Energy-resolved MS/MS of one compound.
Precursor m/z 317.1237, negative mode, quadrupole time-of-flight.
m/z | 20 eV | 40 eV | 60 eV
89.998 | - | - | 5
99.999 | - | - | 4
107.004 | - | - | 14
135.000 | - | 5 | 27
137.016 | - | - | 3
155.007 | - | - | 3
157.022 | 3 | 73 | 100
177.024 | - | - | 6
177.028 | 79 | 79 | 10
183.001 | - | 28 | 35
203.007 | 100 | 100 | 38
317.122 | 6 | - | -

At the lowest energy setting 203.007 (C7H2F3N2O2-) is the base peak; at the highest, 157.022 (C6H3F2N2O-) is.
ADDUCT: [M-H]-
FORMULA: C13H17F3N4O2
SMILES: CN1CCCC(NC(=O)Nc2cc(C(F)(F)F)c[nH]c2=O)C1
